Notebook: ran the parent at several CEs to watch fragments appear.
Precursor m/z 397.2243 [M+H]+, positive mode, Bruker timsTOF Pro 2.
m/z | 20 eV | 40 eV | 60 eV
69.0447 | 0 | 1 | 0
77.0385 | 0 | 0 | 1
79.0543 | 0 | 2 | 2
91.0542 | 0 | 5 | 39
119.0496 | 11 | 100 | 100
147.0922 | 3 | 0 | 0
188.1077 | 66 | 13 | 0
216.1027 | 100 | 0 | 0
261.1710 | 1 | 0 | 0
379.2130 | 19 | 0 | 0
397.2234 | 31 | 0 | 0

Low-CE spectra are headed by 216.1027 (C13H14NO2+); high-CE spectra are headed by 119.0496 (C8H7O+).
Peak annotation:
379.2130 C22H27N4O2+, 216.1027 C13H14NO2+, 188.1077 C12H14NO+, 119.0496 C8H7O+, 91.0542 C7H7+
Neutral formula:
C22H28N4O3
Structure, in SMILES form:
Cc1cccc(C(=O)N2CCCC2C(=O)NC2CC(Cn3cccn3)CC2O)c1
